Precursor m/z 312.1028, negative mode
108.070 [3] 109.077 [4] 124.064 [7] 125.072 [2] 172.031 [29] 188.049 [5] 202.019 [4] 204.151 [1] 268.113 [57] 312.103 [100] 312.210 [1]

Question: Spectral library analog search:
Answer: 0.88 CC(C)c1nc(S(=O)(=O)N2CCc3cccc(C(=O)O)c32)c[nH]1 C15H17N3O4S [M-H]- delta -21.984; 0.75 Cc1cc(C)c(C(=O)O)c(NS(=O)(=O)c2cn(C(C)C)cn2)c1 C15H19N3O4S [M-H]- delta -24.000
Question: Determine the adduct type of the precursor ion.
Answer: [M-H]-
Question: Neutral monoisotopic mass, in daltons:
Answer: 313.1096
Question: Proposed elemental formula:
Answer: C13H19N3O4S
Question: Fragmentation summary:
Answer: 268.113 C12H18N3O2S-; 188.049 C6H10N3O2S-; 172.031 C6H8N2O2S-
Question: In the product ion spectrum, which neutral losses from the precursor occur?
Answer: CO2 (carbon dioxide) to 268.113
Question: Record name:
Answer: 4-methyl-2-{[2-(propan-2-yl)-1H-imidazol-4-yl]sulfonyl}-2-azabicyclo[2.1.1]hexane-1-carboxylic acid
Question: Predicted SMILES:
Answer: CC(C)c1nc(S(=O)(=O)N2CC3(C)CC2(C(=O)O)C3)c[nH]1
Question: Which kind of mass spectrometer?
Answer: Bruker timsTOF Pro 2
Question: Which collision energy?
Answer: 20 eV
Question: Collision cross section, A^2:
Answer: 166.4
